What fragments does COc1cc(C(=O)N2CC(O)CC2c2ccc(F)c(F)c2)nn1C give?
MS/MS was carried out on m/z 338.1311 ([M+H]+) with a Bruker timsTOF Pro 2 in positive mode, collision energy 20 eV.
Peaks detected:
{"peaks": {"139.0512": 1.00,"198.0880": [0.43, "C8H12N3O3+"],"302.1109": [0.03, "C16H14F2N3O+"],"320.1212": [0.30, "C16H16F2N3O2+"],"338.1311": [0.06, "C16H18F2N3O3+"]}}
Ion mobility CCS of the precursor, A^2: 172.6
